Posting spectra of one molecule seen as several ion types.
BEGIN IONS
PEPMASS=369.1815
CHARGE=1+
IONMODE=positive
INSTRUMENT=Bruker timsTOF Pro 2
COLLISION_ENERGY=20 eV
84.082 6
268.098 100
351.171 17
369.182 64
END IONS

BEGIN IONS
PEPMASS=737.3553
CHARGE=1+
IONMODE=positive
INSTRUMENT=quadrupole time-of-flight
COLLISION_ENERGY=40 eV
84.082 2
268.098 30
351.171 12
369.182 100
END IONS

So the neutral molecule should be 368.1742 from 369.1815 as [M+H]+; 368.1740 from 737.3553 as [2M+H]+.
1. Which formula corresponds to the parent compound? C21H24N2O4
2. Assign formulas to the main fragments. from the [M+H]+ precursor, 351.171 C21H23N2O3+; 268.098 C16H14NO3+; 84.082 C5H10N+
3. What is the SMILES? Cc1cccc(OCC(=O)Nc2cccc(C(=O)N3CCCC(O)C3)c2)c1
4. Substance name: N-[3-(3-hydroxypiperidine-1-carbonyl)phenyl]-2-(3-methylphenoxy)acetamide
